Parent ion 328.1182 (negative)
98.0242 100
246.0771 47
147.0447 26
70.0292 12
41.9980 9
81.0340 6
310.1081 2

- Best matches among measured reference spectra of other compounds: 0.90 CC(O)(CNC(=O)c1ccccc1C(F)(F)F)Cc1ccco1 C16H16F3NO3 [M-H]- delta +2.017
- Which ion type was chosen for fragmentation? [M-H]-
- Which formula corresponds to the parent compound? C18H19NO5
- Fragment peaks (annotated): 246.0771 C13H12NO4-, 147.0447 C9H7O2-, 98.0242 C4H4NO2-, 81.0340 C5H5O-, 70.0292 C3H4NO-, 41.9980 CNO-
- List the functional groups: amide, alcohol, methoxy, benzene ring, furan
- Candidate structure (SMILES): COc1cccc2cc(C(=O)NCC(C)(O)Cc3ccco3)oc12
- Instrument: Orbitrap ID-X
- Energy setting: 30% (normalized)
